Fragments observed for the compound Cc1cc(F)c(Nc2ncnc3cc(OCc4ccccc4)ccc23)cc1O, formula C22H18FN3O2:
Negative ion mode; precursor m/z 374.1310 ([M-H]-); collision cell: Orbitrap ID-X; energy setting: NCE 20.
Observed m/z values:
[263.0690,98] = C15H9N3O2-,
[283.0752,8],
[354.1231,8] = C22H16N3O2-,
[374.1294,100] = C22H17FN3O2-
